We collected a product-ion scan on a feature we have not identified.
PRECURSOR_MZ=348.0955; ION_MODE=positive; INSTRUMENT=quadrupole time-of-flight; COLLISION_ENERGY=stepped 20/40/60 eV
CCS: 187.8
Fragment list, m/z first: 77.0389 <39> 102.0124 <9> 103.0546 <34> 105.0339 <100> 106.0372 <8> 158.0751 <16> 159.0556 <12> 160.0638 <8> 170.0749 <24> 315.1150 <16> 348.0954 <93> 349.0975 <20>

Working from [M+H]+: M = 348.0955 - 1.0073 = 347.0882 Da.
Elemental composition C15H17N5OS2 (+2.2 ppm, RDBE 10), picked from 87 formulas within 10 ppm.
Fragment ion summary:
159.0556 C9H7N2O+, loss of C6H11N3S2
158.0751 C6H12N3S+, loss of C9H6N2OS
102.0124 C2H4N3S+, loss of C13H14N2OS
77.0389 C6H5+, loss of C9H13N5OS2; phenyl
Bond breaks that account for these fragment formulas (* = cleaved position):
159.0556 *Cc1nnc(-c2ccccc2)o1
158.0751 *c1nnc(NCC(C)C)s1
102.0124 *Nc1nnc(*)s1
77.0389 *c1ccccc1
Compound: CC(C)CNc1nnc(SCc2nnc(-c3ccccc3)o2)s1; Formula: C15H17N5OS2
